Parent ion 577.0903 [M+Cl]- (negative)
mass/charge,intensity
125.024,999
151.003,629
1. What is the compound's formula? C30H22O10
2. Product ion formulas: 151.003 C7H3O4-, 125.024 C6H5O3-
3. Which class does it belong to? Flavonoids / Biflavonoids and polyflavonoids
4. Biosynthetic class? Shikimates and Phenylpropanoids / Flavonoids / Flavanones
5. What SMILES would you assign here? O=C1c2c(O)cc(O)cc2OC(c2ccc(O)cc2)C1C1C(=O)c2c(O)cc(O)cc2OC1c1ccc(O)cc1
6. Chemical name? Chamaejasmine
7. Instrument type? Orbitrap ID-X
8. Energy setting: stepped or merged NCE 15/20/60
